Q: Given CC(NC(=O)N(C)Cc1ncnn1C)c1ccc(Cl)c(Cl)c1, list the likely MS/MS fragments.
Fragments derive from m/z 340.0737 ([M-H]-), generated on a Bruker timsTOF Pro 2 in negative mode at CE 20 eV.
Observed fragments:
82.041, 0.03
144.961, 0.10
198.959, 0.06
213.983, 0.84
340.074, 1.00
Collision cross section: 178.7
